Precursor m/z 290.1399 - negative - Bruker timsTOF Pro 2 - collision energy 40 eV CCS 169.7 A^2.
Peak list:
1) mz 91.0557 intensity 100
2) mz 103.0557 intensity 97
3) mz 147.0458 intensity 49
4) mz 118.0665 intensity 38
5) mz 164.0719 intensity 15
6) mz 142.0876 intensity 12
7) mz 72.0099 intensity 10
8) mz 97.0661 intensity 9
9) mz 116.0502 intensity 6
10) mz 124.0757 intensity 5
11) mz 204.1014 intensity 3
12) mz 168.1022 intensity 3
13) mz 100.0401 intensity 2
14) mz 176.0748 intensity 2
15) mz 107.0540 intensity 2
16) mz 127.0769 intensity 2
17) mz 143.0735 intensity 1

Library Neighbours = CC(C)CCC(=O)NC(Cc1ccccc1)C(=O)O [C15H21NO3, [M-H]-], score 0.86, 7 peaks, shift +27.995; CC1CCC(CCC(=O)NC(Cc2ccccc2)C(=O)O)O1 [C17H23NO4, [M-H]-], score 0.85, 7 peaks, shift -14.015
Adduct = [M-H]-
Candidate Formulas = C16H21NO4 (+0.4 ppm), C17H22FNS (+5.1 ppm), C14H26FNS2 (-6.5 ppm); 17 CHNOPSFCl formulas within 10 ppm
Formula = C16H21NO4
Fragments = 147.0458 C9H7O2-, 103.0557 C8H7-, 91.0557 C7H7-
Groups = carboxylic acid; amide; benzene ring
Smiles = CC1CC(C)C(C(=O)NC(Cc2ccccc2)C(=O)O)O1
Name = (2R)-2-[(3,5-dimethyloxolan-2-yl)formamido]-3-phenylpropanoic acid
